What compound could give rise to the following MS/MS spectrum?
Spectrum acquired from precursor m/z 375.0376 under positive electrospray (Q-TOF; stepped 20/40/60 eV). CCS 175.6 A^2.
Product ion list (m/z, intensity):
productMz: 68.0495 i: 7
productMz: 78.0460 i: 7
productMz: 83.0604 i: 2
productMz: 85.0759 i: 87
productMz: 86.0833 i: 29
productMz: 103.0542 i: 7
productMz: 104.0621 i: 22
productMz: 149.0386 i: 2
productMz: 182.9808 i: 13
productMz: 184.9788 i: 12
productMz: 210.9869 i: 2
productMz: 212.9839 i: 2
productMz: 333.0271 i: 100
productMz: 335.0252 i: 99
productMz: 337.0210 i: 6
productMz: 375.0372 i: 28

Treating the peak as [M+H]+ leaves a neutral of 375.0376 - 1.0073 = 374.0303 Da.
The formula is C14H19BrN2O3S (+0.9 ppm, RDBE 6).
Major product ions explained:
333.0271 C12H18BrN2O2S+, loss of ketene (C2H2O)
182.9808 C8H8Br+, loss of C6H12N2O3S
104.0621 C8H8+, loss of C6H12BrN2O3S
103.0542 C8H7+, loss of C6H13BrN2O3S
86.0833 C4H10N2+, loss of C10H10BrO3S
85.0759 C4H9N2+, loss of C10H11BrO3S
68.0495 C4H6N+, loss of C10H14BrNO3S
Everything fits CC(=O)N1CCN(S(=O)(=O)c2cc(C)c(C)cc2Br)CC1, a C14H19BrN2O3S molecule.
